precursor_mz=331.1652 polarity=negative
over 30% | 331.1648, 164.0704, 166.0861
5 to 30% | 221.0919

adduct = [M-H]-
neutral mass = 332.1736
formula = C18H24N2O4
fragments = 221.0919 C11H13N2O3-; 166.0861 C9H12NO2-; 164.0704 C9H10NO2-
groups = ester; amide; methoxy; benzene ring
smiles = C(NC(=O)C1CCCCC1)C(=O)Nc1ccc(C(=O)OC)cc1C
name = Methyl 4-(2-(cyclohexanecarboxamido)acetamido)-3-methylbenzoate
instrument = Orbitrap ID-X
collision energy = 20% (normalized)
